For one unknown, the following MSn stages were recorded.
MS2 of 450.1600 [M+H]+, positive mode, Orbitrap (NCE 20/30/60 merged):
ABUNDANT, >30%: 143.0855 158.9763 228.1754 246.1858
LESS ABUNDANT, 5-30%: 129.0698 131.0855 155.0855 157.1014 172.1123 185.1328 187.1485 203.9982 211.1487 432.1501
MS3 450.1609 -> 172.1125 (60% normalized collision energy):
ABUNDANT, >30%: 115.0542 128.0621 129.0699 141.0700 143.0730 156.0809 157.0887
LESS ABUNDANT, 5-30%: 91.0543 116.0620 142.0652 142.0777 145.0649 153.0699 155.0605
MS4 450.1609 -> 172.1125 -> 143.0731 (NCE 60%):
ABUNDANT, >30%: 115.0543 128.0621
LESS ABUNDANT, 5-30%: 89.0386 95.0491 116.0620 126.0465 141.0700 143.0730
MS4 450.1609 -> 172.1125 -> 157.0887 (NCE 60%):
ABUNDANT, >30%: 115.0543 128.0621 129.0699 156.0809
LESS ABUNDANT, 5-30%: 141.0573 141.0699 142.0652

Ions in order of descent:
C24H30Cl2NO3+ -(C12H16Cl2O3)-> C12H14N+ -(C2H5)-> C10H9N+
C24H30Cl2NO3+ -(C12H16Cl2O3)-> C12H14N+ -(CH3)-> C11H11N+
Suggest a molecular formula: C24H29Cl2NO3. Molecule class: Tetrahydroisoquinolines. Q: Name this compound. Mevidalen. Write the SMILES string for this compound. CC1c2cccc(CCC(C)(C)O)c2CC(CO)N1C(=O)Cc1c(Cl)cccc1Cl.
